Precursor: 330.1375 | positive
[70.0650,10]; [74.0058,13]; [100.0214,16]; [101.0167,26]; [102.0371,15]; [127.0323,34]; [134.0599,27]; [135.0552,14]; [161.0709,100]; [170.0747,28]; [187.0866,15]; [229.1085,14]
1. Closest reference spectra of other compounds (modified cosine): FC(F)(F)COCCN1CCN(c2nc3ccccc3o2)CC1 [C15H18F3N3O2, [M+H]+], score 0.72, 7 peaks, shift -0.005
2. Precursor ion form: [M+H]+
3. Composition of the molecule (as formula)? C16H19N5OS
4. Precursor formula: C16H20N5OS+
5. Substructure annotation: benzene ring; piperazine
6. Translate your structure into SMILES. CC(C)c1nsc(N2CCN(c3nc4ccccc4o3)CC2)n1
7. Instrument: Orbitrap ID-X
8. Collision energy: 60% (normalized)
